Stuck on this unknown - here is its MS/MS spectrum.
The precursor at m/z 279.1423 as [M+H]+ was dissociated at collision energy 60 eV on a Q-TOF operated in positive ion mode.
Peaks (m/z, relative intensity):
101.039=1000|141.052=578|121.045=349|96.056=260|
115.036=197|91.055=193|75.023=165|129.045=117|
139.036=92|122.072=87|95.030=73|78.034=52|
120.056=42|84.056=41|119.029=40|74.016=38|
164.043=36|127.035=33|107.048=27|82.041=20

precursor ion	C14H17F2N4+
formula	C14H16F2N4
rdbe	8
smiles	Fc1ccc(CCNC2CCc3ncnn3C2)cc1F
